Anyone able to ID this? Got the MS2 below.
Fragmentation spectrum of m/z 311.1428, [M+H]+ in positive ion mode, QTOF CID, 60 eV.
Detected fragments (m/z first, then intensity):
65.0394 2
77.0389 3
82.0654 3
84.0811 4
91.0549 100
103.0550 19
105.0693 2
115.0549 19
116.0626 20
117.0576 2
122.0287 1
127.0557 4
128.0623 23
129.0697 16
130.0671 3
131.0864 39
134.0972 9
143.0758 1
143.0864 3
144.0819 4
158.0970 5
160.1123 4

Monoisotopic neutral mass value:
310.1351
Note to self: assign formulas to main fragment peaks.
131.0864 C10H11+; 128.0623 C10H8+; 116.0626 C9H8+; 103.0550 C8H7+; 91.0549 C7H7+
Annotation, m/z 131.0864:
C10H11+
Neutral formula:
C15H22N2O3S
Give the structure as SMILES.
CCS(=O)(=O)N1CCC(C(=O)NC)(c2ccccc2)CC1
